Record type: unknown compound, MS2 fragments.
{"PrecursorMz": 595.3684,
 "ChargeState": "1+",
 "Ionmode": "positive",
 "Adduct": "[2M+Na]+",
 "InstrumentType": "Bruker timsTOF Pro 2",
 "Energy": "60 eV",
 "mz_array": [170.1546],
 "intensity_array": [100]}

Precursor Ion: C28H52N4NaO8+
Formula: C14H26N2O4
Smiles: CC1CN(C(C(=O)NC(C)C(=O)O)C(C)C)CC(C)O1
